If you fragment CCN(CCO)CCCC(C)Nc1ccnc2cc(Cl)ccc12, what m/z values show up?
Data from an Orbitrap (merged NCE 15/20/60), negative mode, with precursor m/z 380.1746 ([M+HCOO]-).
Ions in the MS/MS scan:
mass	INTENSITY	annotation
44.9977	35
177.0221	30	C9H6ClN2-
203.0379	2	C11H8ClN2-
334.1679	100	C18H25ClN3O-
